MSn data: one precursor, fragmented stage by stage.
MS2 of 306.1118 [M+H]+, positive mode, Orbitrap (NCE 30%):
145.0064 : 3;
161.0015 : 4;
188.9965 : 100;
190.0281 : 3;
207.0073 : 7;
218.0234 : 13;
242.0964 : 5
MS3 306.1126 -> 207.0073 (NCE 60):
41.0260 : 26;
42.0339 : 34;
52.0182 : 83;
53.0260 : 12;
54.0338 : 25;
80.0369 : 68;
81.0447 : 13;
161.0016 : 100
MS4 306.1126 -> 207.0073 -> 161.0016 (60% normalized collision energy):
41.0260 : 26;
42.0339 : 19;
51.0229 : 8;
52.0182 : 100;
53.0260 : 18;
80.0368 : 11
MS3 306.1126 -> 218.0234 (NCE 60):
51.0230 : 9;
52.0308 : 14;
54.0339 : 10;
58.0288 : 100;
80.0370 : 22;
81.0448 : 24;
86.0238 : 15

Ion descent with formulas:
C11H20N3O5S+ -(C5H12O)-> C6H8N3O4S+
What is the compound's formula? C11H19N3O5S
2D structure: CC(C)C(C)(O)CNS(=O)(=O)c1cnn(CC(=O)O)c1
